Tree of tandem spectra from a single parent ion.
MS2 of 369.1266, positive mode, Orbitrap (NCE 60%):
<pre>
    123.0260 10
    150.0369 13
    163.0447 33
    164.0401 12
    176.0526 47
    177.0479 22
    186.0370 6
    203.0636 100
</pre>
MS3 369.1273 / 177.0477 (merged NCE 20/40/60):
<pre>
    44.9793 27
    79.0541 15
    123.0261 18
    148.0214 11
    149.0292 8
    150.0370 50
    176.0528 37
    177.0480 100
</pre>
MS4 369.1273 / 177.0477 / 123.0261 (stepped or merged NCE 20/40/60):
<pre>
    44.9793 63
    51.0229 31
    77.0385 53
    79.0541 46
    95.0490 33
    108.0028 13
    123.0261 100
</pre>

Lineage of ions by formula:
C20H21N2O3S+, minus C11H12O3 gives C9H9N2S+, minus C2H2N2 gives C7H7S+
{"adduct": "[M+H]+", "formula": "C20H20N2O3S", "smiles": "Cc1cccc2sc(N3CC(OC(=O)C(C)Oc4ccccc4)C3)nc12"}
